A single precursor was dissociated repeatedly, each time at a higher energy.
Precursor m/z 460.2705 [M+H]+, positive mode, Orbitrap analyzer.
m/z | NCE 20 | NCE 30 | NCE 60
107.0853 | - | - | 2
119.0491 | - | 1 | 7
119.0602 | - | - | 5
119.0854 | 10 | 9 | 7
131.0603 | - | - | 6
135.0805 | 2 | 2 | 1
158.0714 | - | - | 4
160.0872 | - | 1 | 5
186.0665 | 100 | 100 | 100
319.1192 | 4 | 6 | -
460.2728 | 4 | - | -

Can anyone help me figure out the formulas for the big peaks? 186.0665 C10H8N3O+
Formula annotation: C27H33N5O2
Which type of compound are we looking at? Azoles / Pyrazoles
Structure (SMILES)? Nc1c(C(=O)NCc2ccc(C(=O)NCCCC3CCCCC3)cc2)cnn1-c1ccccc1
